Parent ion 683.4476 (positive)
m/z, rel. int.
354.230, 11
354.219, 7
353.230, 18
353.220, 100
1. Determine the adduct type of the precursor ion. [2M+Na]+
2. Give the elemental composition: C20H30N2O2
3. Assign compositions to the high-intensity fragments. 353.220 C20H30N2NaO2+
4. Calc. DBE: 7
5. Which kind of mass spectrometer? Bruker timsTOF Pro 2
6. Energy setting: 20/40/60 eV combined
7. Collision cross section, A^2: 277.2
